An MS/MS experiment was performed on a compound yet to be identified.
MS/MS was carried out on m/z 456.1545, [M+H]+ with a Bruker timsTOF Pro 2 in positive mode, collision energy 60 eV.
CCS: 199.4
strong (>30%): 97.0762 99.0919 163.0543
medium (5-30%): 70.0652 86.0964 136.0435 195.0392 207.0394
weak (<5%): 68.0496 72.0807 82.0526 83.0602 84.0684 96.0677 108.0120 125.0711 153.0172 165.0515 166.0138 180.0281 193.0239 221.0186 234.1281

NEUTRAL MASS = 455.1461
PRECURSOR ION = C19H27FN5O3S2+
FORMULA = C19H26FN5O3S2
RDBE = 9
SMILES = c1(-c2csc(NC(=O)CN3CCN(S(=O)(=O)N(CC)CC)CC3)n2)ccc(F)cc1
